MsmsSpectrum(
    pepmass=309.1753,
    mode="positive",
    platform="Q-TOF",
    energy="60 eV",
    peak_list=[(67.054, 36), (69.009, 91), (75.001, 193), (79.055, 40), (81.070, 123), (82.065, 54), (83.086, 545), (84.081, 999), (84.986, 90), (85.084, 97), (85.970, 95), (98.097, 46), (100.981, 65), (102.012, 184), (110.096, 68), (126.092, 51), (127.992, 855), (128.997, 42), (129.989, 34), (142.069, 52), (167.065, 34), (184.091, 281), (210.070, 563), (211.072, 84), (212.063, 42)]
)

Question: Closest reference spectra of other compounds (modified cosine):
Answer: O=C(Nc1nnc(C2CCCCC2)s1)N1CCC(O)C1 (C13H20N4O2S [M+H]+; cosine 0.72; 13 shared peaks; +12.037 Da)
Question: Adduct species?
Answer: [M+H]+
Question: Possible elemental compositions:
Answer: C12H25FN4O2S (-0.7 ppm), C15H24N4OS (+3.1 ppm), C12H28N4OS2 (-7.9 ppm); 22 CHNOPSFCl formulas within 10 ppm
Question: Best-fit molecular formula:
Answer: C15H24N4OS
Question: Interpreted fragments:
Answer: 210.070 C9H12N3OS+, 184.091 C8H14N3S+, 127.992 C3H2N3OS+, 102.012 C2H4N3S+, 84.081 C5H10N+, 83.086 C6H11+, 81.070 C6H9+, 69.009 C2HN2O+
Question: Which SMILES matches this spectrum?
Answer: CC1(C)CCCN1C(=O)Nc1nnc(C2CCCCC2)s1
